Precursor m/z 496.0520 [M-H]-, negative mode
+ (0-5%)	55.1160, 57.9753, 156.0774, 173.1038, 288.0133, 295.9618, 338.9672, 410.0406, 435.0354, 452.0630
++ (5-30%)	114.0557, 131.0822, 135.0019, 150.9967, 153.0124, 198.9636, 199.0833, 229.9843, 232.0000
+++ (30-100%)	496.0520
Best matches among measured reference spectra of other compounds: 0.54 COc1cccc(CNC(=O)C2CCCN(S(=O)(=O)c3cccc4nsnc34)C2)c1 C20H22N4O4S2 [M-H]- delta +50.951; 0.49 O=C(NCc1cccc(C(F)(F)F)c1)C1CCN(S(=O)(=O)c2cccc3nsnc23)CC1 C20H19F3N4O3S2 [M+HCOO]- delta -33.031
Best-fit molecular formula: C17H19N7O5S3
Key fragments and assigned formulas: 199.0833 C7H11N4O3-; 198.9636 C6H3N2O2S2-; 153.0124 C6H5N2OS-; 150.9967 C6H3N2OS-; 135.0019 C6H3N2S-
Proposed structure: NC(N)=NCCCC(NC(=O)c1sccc1NS(=O)(=O)c1cccc2nsnc12)C(=O)O
Instrument: Orbitrap ID-X
Energy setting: merged NCE 20/45/60
